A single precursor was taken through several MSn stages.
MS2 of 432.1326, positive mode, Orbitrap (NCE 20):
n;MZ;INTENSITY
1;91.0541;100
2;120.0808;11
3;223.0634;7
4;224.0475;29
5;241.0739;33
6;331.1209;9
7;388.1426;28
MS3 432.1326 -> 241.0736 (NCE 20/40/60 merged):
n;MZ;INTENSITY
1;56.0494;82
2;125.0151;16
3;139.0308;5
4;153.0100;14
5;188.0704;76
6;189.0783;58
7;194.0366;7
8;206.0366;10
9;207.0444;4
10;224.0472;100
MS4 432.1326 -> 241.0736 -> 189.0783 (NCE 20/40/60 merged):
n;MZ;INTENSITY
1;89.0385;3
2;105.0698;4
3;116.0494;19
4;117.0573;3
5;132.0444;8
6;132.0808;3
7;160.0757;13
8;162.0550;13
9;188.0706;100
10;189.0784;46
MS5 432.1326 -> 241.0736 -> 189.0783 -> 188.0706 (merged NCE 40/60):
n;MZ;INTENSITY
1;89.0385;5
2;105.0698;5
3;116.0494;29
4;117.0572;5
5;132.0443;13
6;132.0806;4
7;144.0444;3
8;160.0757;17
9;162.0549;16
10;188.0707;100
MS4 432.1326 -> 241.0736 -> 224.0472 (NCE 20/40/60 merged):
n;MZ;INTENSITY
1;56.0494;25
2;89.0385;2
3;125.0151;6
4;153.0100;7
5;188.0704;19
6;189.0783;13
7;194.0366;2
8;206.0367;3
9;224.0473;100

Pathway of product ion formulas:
C21H23ClN3O5+ -(C10H9NO3)-> C11H14ClN2O2+ -(H3N)-> C11H11ClNO2+
1. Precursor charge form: [M+H]+
2. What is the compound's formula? C21H22ClN3O5
3. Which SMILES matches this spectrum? O=C(CNC(=O)OCc1ccccc1)NCCN1Cc2cc(Cl)ccc2OCC1=O
